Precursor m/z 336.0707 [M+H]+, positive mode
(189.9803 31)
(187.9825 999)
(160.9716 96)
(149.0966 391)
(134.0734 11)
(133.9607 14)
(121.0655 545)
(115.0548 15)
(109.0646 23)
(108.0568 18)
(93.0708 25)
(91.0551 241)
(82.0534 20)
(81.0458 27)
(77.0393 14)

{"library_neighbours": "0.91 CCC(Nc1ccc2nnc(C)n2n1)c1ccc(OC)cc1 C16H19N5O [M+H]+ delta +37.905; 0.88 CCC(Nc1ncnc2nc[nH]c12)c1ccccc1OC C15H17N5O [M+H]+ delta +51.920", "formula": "C15H18BrN3O", "precursor_ion": "C15H19BrN3O+", "fragments": "187.9825 C5H7BrN3+; 149.0966 C10H13O+; 121.0655 C8H9O+; 91.0551 C7H7+", "smiles": "CCC(c1ccccc1OC)N(C)c1ncncc1Br", "instrument": "Bruker timsTOF Pro 2", "collision_energy": "20/40/60 eV combined", "ccs": "165.5"}
